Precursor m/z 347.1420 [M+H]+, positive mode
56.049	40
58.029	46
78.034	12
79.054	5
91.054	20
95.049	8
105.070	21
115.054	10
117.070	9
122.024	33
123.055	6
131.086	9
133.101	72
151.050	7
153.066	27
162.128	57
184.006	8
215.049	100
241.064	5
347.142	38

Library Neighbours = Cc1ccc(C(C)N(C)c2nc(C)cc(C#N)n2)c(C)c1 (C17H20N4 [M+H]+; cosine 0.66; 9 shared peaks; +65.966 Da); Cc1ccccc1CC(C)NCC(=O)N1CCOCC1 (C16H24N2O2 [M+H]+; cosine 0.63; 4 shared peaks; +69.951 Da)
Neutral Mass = 346.1351
Formula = C18H22N2O3S
Diagnostic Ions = 91.054 = benzyl/tropylium
Smiles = Cc1ccc(C)c(C(C)N(C)C(=O)c2ccc(S(C)(=O)=O)nc2)c1
Instrument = Orbitrap ID-X, MSn scans merged into one pseudo-MS2
Collision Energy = stepped or merged NCE 20/30/40/60
